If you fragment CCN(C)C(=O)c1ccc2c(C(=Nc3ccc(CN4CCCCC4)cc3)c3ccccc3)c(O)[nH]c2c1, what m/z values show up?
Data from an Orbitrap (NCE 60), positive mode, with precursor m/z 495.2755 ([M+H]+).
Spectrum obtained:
0-5%: [246.0554]
5-30%: [192.0809, 220.0760, 221.0837, 222.0916, 249.0784, 281.1202]
30-100%: [58.0287, 86.0599, 104.0494, 248.0708, 307.1445]
